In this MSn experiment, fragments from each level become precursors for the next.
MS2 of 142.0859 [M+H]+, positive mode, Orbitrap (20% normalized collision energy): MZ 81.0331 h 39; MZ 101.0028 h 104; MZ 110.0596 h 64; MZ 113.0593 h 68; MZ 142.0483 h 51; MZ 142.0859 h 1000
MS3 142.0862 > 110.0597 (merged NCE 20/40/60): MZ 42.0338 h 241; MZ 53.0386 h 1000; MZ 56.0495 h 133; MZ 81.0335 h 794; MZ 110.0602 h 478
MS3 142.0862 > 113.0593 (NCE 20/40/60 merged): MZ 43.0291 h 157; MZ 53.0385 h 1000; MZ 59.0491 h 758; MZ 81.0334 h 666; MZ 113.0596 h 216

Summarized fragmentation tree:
C7H12NO2+ -(CH4O)-> C6H8NO+
C7H12NO2+ -(CH3N)-> C6H9O2+
1. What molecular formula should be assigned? C7H11NO2
2. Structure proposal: COC(=O)C1=CCCNC1
3. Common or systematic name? Guvacoline
